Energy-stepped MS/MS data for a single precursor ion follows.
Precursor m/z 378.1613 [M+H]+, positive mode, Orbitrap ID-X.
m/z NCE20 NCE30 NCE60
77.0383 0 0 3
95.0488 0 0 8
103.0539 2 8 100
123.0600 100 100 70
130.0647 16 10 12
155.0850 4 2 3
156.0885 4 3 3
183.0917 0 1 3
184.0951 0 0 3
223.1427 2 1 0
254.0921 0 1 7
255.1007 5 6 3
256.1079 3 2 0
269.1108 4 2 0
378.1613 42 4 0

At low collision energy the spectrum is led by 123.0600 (C8H8F+); at high energy, 103.0539 (C8H7+) takes over.
What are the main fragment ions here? 130.0647 C9H8N+, 123.0600 C8H8F+, 103.0539 C8H7+
MolecularFormula: C22H20FN3O2
Q: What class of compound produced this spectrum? Organic acids and derivatives > Carboxylic acids and derivatives > Amino acids, peptides, and analogues
Structure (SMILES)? Cc1[nH]c2ccccc2c1C1=C(NCCc2ccc(F)cc2)C(=O)N(C)C1=O
Which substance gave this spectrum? IM-12
